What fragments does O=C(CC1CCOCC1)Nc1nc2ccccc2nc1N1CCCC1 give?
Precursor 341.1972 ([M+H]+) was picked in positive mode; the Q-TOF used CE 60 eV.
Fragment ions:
  83.0503 = 0.46
  102.0347 = 0.08
  119.0613 = 0.35
  129.0455 = 0.38
  144.0565 = 0.12
  146.0721 = 1.00
  170.0737 = 0.04
  172.0781 = 0.04
  173.0824 = 0.06
  183.0797 = 0.04
  198.1032 = 0.12
  215.1303 = 0.04
CCS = 188.1
